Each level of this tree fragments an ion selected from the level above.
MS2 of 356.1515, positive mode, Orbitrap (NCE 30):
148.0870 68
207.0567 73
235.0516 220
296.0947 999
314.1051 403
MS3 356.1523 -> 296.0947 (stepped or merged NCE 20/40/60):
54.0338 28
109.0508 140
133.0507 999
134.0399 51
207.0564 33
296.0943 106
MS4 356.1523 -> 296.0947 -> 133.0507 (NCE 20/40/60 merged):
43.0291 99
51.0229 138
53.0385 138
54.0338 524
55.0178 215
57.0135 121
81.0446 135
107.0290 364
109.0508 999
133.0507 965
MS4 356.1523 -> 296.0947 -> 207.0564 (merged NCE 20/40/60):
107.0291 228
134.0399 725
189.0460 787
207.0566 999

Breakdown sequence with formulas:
C18H19FN5O2+ -(C3H8O)-> C15H11FN5O+
Adduct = [M+H]+
Formula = C18H18FN5O2
Smiles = CC(C)N(C(=O)c1nn(-c2ccc(F)cc2)ccc1=O)c1cnn(C)c1
